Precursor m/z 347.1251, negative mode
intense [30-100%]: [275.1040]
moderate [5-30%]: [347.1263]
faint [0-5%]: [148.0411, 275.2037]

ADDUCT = [M-H]-
NEUTRAL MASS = 348.1321
CANDIDATE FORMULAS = C17H20N2O6 (+0.7 ppm), C14H24N2O6S (-9.0 ppm), C10H20F4N6OS (-9.1 ppm); 84 CHNOPSFCl formulas within 10 ppm
FORMULA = C17H20N2O6
FRAGMENTS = 275.1040 C14H15N2O4-
SMILES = O=C(O)CCN(C(=O)c1ccc2c(c1)OCC(=O)N2)C1CCOCC1
INSTRUMENT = Bruker timsTOF Pro 2
COLLISION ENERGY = 20 eV
CCS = 186.1
